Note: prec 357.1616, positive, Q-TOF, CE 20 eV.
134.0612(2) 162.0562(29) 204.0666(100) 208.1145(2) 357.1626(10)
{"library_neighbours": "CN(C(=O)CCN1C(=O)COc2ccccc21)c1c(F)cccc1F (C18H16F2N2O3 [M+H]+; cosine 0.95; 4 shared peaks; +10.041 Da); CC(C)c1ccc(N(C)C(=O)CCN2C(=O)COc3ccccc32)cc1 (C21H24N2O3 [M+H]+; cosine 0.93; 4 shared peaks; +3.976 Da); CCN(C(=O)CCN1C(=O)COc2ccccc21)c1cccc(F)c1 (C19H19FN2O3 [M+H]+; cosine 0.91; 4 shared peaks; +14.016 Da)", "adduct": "[M+H]+", "formula": "C20H21FN2O3", "fragments": "204.0666 C11H10NO3+", "smiles": "c1cccc2c1N(CCC(=O)N(c1ccc(F)cc1)C(C)C)C(=O)CO2"}
